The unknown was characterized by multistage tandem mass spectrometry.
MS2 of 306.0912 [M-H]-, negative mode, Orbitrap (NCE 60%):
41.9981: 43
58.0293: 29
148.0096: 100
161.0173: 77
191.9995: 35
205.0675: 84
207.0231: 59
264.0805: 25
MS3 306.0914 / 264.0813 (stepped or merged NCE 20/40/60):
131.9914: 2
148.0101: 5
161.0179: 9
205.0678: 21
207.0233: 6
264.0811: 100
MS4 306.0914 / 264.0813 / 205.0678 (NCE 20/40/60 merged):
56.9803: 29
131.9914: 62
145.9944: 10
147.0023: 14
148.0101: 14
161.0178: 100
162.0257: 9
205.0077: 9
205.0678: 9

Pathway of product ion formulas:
C14H16N3O3S-, minus C2H2O gives C12H14N3O2S-, minus C2H3O2 gives C10H11N3S-
What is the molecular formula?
C14H17N3O3S
Structure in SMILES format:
COC(=O)c1cnc(NCCCNC(C)=O)c2ccsc12
